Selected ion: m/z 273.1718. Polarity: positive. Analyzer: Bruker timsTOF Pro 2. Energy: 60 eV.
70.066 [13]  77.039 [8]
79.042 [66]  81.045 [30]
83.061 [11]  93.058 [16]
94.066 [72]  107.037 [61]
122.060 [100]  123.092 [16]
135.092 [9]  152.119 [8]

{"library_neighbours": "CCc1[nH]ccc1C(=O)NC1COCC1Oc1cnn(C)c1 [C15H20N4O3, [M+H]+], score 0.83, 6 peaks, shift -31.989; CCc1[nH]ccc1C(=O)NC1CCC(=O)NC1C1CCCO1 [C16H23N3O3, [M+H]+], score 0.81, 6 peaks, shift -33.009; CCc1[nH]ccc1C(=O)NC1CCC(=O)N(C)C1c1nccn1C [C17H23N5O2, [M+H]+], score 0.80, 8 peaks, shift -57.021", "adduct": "[M+H]+", "formula": "C15H20N4O", "fragments": "122.060 C7H8NO+, 94.066 C6H8N+, 79.042 C5H5N+", "rdbe": "8", "smiles": "CCc1[nH]ccc1C(=O)N1CCCC(c2ccn[nH]2)C1"}
